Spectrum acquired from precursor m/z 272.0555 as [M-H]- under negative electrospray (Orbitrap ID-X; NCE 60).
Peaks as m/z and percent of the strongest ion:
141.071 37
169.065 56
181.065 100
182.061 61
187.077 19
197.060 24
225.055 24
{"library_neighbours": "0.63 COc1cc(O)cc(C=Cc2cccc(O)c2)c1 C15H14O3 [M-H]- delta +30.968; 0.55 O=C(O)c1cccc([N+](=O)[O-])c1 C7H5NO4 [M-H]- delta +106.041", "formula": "C14H11NO5", "fragments": "197.060 C13H9O2-, 181.065 C13H9O-, 169.065 C12H9O-", "name": "Tolcapone", "smiles": "Cc1ccc(C(=O)c2cc(O)c(O)c([N+](=O)[O-])c2)cc1"}
